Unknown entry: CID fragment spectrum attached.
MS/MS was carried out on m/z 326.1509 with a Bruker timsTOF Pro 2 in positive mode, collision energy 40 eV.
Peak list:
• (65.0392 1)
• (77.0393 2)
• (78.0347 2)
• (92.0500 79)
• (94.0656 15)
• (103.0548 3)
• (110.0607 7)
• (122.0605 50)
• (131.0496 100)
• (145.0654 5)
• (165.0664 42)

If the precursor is [M+H]+, then M = 326.1509 - 1.0073 = 325.1436 Da.
How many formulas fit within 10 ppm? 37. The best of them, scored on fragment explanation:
C15H20FN3O4 -0.5 ppm, 100%
C11H19N9OS +0.9 ppm, 100%
C18H19N3O3 +3.0 ppm, 100%
C13H20ClN7O +5.7 ppm, 100%
C12H20N7O2P +6.2 ppm, 100%
Rather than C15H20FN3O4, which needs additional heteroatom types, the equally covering C18H19N3O3 is selected (+3.0 ppm, RDBE 11).
Fragments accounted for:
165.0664 C8H9N2O2+, loss of C10H11NO
145.0654 C10H9O+, loss of C8H11N3O2
131.0496 C9H7O+, loss of C9H13N3O2
122.0605 C7H8NO+, loss of C11H12N2O2
110.0607 C6H8NO+, loss of C12H12N2O2
94.0656 C6H8N+, loss of C12H12N2O3
92.0500 C6H6N+, loss of C12H14N2O3
With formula C18H19N3O3, the structure that explains the spectrum is COc1ncccc1CNC(=O)N(C)Cc1cc2ccccc2o1.
